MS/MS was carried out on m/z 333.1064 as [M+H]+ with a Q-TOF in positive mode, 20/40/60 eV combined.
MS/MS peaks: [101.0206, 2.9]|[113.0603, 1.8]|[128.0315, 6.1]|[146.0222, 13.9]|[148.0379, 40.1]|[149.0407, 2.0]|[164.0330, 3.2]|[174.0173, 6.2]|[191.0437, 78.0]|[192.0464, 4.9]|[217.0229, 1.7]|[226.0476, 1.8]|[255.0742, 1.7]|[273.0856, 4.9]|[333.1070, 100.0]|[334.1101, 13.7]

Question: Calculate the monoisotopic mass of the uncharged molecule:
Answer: 332.0984
Question: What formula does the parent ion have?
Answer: C14H16F3N2O4+
Question: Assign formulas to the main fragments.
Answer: 273.0856 C12H12F3N2O2+; 191.0437 C7H6F3N2O+; 174.0173 C7H3F3NO+; 148.0379 C6H5F3N+; 146.0222 C6H3F3N+
Question: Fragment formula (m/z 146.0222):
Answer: C6H3F3N+
Question: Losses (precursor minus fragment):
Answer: C2H4O2 (acetic acid) to 273.0856
Question: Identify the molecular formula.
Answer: C14H15F3N2O4
Question: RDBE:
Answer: 7
Question: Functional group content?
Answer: carboxylic acid, amide, pyridine, trifluoromethyl
Question: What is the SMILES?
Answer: O=C(O)CC1(NC(=O)c2cncc(C(F)(F)F)c2)CCOCC1
Question: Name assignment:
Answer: 2-{4-[5-(trifluoromethyl)pyridine-3-amido]oxan-4-yl}acetic acid
